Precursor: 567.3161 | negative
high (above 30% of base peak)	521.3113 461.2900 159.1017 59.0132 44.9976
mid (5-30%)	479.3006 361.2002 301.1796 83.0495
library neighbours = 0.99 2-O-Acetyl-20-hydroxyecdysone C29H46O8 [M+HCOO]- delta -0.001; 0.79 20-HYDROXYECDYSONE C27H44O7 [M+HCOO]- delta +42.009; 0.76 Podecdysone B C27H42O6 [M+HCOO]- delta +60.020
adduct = [M+HCOO]-
candidate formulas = C23H39FN10O3 (-2.2 ppm), C29H46O8 (-2.6 ppm), C24H43N8O3P (-3.2 ppm), C30H50O3S2 (-4.3 ppm), C28H46F4O2S (+4.7 ppm); 75 CHNOPSFCl formulas within 5 ppm
formula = C29H46O8
fragments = 159.1017 C8H15O3-; 59.0132 C2H3O2-; 44.9976 CHO2-
class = Steroids and steroid derivatives
smiles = C12=CC(=O)C3CC(OC(C)=O)C(O)CC3(C)C1CCC1(C)C(C(C)(O)C(O)CCC(C)(C)O)CCC21O
name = 3-O-Acetyl-20-hydroxyecdysone
main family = Asteraceae
instrument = Orbitrap ID-X
collision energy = NCE 30
